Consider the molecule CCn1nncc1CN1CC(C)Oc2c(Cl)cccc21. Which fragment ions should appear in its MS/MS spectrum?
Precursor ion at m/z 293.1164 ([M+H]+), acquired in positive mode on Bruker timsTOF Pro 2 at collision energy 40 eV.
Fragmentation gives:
196.0527 999 C10H11ClNO+
183.0452 45
181.0292 93
180.0216 26 C9H7ClNO+
168.0214 365 C8H7ClNO+
161.0833 64
160.0761 97 C10H10NO+
156.0217 37 C7H7ClNO+
154.0058 386 C7H5ClNO+
141.0107 34 C7H6ClO+
126.9948 54 C6H4ClO+
111.0797 76
110.0718 31 C5H8N3+
99.0002 38 C5H4Cl+
98.0716 88 C4H8N3+
70.0405 35 C2H4N3+
